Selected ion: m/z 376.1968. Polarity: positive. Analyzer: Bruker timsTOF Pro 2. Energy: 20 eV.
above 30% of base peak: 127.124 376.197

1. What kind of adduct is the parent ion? [M+H]+
2. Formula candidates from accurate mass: C12H30ClN5O6 (+2.8 ppm), C16H24F3N5O2 (+3.5 ppm), C10H27ClFN9O3 (-3.8 ppm), C13H25N7O6 (+7.7 ppm), C17H30ClN3O4 (-7.9 ppm); 56 CHNOPSFCl formulas within 10 ppm
3. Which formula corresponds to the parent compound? C16H24F3N5O2
4. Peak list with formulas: 127.124 C7H15N2+
5. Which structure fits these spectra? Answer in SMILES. C1N(C(=O)C(C)(C)N2CCNCC2)CCC1(c1nc(C)no1)C(F)(F)F
